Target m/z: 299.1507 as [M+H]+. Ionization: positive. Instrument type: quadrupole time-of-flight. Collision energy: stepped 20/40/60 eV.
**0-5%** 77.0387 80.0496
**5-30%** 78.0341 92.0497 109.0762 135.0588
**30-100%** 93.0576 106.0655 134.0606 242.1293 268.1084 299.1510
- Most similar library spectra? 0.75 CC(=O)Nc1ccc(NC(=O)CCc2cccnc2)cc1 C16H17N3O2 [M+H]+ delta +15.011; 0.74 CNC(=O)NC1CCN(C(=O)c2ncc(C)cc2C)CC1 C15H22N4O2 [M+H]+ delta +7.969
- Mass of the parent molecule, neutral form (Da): 298.1430
- Formula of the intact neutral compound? C16H18N4O2
- Determine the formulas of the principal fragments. 268.1084 C15H14N3O2+; 242.1293 C14H16N3O+; 134.0606 C8H8NO+; 106.0655 C7H8N+; 93.0576 C6H7N+
- NEUTRAL_LOSSES: CH5N (methylamine) to 268.1084
- Putative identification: N-{4-[(methylcarbamoyl)amino]phenyl}-3-(pyridin-3-yl)propanamide
- Proposed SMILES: CNC(=O)Nc1ccc(NC(=O)CCc2cccnc2)cc1
